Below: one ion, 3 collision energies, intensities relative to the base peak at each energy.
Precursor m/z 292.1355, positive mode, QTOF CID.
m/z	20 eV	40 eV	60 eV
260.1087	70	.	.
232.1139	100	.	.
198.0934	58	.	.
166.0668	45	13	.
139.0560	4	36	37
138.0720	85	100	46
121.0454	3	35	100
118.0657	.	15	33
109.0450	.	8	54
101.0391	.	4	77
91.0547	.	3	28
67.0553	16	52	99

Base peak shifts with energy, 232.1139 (C14H15FNO+) first, then 121.0454 (C8H6F+) at the top of the ramp.
Question: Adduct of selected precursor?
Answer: [M+H]+
Question: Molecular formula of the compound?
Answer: C16H18FNO3
Question: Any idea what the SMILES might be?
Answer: COC(=O)C(CNC(=O)C1CC=CC1)c1ccc(F)cc1
Question: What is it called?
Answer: methyl 3-[(cyclopent-3-en-1-yl)formamido]-2-(4-fluorophenyl)propanoate
